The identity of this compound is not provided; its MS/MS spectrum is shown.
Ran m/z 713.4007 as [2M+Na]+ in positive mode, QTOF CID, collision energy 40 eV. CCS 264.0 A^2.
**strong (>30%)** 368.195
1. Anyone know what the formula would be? C19H27N3O3
2. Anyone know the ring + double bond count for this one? 8
3. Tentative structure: C(=O)(CCNC(=O)C12CC3CC(CC(C3)C1)C2)Nc1c(C)noc1C
4. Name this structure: 3-[(adamantan-1-yl)formamido]-N-(3,5-dimethyl-1,2-oxazol-4-yl)propanamide
